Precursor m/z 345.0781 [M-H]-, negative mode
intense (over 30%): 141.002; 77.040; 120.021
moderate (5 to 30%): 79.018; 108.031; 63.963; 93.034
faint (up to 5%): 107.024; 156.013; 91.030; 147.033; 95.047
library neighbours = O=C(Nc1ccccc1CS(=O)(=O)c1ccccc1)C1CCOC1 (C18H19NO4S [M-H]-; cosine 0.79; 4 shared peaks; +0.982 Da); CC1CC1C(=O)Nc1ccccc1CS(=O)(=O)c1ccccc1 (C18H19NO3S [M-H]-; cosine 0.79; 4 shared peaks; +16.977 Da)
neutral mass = 346.0848
candidate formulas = C12H23ClO7S (+0.2 ppm), C12H8F2N10O (+0.9 ppm), C8H20Cl2N8OS (-1.2 ppm), C14H14N6O3S (+1.6 ppm); 109 CHNOPSFCl formulas within 10 ppm
formula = C14H14N6O3S
smiles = C1CCN(S(=O)(=O)c2ccccc2)C1c1nc(-c2c[nH]nn2)no1
instrument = Bruker timsTOF Pro 2
collision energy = 60 eV
ccs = 173.3
